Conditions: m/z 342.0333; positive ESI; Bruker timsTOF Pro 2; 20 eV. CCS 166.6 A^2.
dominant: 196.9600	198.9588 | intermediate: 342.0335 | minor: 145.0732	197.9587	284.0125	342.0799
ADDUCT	[M+H]+
FORMULA	C14H16BrNO4
PRECURSOR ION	C14H17BrNO4+
RDBE	7
SMILES	COC(=O)C1CC(O)CN1C(=O)c1ccc(Br)cc1C
NAME	methyl (2S,4R)-1-(4-bromo-2-methylbenzoyl)-4-hydroxypyrrolidine-2-carboxylate
